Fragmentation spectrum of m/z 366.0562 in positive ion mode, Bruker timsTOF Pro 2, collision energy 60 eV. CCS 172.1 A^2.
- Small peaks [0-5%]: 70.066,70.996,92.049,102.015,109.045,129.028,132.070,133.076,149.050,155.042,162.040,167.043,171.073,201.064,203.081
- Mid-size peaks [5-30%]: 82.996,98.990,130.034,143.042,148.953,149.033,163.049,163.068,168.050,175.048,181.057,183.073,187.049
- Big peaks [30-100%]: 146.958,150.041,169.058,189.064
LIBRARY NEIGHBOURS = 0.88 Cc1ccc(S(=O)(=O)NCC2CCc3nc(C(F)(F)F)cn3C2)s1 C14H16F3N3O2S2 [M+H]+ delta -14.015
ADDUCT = [M+H]+
NEUTRAL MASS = 365.0480
FORMULA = C13H14F3N3O2S2
RDBE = 7
GROUPS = sulfonamide; thiophene; imidazole; trifluoromethyl
NAME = N-{[2-(trifluoromethyl)-5H,6H,7H,8H-imidazo[1,2-a]pyridin-6-yl]methyl}thiophene-2-sulfonamide
SMILES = O=S(=O)(NCC1CCc2nc(C(F)(F)F)cn2C1)c1cccs1
